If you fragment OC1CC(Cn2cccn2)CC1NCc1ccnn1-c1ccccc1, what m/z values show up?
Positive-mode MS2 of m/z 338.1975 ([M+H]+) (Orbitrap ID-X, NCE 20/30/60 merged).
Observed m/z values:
#peak_mz;Abund (%);Ion
103.054;4;
114.091;4;C6H12NO+
117.057;16;C8H7N+
130.065;61;C9H8N+
138.091;4;C8H12NO+
141.102;7;C7H13N2O+
155.118;6;C8H15N2O+
156.068;5;C10H8N2+
157.076;100;C10H9N2+
169.097;24;
320.188;3;C19H22N5+
338.199;5;C19H24N5O+
